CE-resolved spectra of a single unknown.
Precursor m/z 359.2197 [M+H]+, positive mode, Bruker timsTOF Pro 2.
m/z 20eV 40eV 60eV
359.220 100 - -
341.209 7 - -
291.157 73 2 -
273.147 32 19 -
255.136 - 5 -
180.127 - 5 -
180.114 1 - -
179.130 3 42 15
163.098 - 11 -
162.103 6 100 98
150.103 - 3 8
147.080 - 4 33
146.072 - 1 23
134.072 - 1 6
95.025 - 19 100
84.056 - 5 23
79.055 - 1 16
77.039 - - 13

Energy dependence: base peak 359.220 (C18H27N6O2+) at low CE -> 95.025 (C4H3N2O+) at high CE.
FORMULA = C18H26N6O2
SMILES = Cn1cnnc1C1CC(O)C(CNC(=O)c2ccnn2C2CCCC2)C1
